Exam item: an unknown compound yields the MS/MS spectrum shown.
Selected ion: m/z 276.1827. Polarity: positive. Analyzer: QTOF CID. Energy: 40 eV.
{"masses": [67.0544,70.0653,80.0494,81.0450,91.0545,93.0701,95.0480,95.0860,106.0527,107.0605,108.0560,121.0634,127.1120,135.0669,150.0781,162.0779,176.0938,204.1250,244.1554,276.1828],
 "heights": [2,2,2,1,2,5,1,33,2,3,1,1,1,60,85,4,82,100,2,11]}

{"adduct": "[M+H]+", "formula": "C14H21N5O", "smiles": "COC1(C)CC(Nc2ccc3nnc(C)n3n2)C1(C)C"}
